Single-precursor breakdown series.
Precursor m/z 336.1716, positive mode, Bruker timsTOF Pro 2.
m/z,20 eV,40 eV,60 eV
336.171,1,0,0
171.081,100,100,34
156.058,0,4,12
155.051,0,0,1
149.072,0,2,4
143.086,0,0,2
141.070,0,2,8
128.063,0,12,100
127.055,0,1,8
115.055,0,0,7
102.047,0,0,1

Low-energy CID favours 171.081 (C12H11O+), whereas high-energy CID favours 128.063 (C10H8+).
Give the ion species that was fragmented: [M+H]+. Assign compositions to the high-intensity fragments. 171.081 C12H11O+, 128.063 C10H8+. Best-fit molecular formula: C20H21N3O2. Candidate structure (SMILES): COc1cc(CNC(=O)c2cc3n(n2)CCCC3)cc2ccccc12. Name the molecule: N-[(4-methoxynaphthalen-2-yl)methyl]-4H,5H,6H,7H-pyrazolo[1,5-a]pyridine-2-carboxamide.
